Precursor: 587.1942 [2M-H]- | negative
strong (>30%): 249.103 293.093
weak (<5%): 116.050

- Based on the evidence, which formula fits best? C17H14N2O3
- What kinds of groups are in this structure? carboxylic acid; amide; benzene ring; indole
- Molecular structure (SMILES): O=C(O)c1cccc(CNC(=O)c2ccc3[nH]ccc3c2)c1
- Instrument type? Bruker timsTOF Pro 2
- Collision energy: 40 eV
- CCS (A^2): 233.1
